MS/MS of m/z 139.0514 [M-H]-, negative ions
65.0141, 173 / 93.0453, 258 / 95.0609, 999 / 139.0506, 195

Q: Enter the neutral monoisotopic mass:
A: 140.0586
Q: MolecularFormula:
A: C6H8N2O2
Q: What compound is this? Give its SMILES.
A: Cn1nccc1CC(=O)O
Q: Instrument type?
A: Orbitrap ID-X
Q: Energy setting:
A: merged NCE 15/20/60
